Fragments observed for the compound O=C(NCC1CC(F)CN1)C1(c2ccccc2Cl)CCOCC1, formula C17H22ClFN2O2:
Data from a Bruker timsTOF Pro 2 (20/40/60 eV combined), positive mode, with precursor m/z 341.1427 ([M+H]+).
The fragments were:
m_z <- c(341.1431, 125.0157, 195.0575, 151.0315, 142.0781, 139.0314, 102.0717)
ab <- c(100, 69, 32, 24, 21, 16, 16)
CCS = 178.5
